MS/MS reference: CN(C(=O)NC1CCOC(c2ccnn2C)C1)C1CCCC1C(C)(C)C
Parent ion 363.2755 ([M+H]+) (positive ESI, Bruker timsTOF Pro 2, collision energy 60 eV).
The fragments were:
M/Z: 69.0701,83.0604,83.0857,95.0610,109.0762,121.0762,135.0919,208.1084
rel_int: 77,39,38,57,55,100,49,53
ion: C5H9+,C4H7N2+,C6H11+,C5H7N2+,C6H9N2+,C7H9N2+,C8H11N2+,C10H14N3O2+
Collision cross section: 199.2
